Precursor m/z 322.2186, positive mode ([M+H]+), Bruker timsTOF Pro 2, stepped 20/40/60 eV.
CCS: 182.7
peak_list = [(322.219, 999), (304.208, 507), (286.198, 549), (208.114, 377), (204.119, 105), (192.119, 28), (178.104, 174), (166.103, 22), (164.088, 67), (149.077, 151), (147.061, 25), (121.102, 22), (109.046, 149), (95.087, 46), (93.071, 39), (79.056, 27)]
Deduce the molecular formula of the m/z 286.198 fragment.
C19H25FN+
NEUTRAL_LOSSES:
H2O (water) to 304.208, H4O2 (two waters) to 286.198
What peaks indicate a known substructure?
109.046 = fluorobenzyl
Suggest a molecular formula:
C19H28FNO2
Structural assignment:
OC(CN1CCC(c2ccccc2F)C1)CC1(O)CCCCC1
